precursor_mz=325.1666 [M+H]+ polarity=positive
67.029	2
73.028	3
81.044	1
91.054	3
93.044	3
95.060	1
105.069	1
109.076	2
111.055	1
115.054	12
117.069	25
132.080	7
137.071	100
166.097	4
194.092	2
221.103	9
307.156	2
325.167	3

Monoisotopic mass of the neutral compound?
324.1586
Based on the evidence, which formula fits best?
C18H20N4O2
Annotate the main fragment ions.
221.103 C10H13N4O2+; 166.097 C8H12N3O+; 132.080 C9H10N+; 117.069 C9H9+; 115.054 C9H7+
In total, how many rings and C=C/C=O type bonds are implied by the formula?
11
Resolved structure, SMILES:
O=C(c1cc(N2CCOCC2)ncn1)N1CCc2ccccc2C1
MS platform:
Orbitrap ID-X
Collision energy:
60% (normalized)
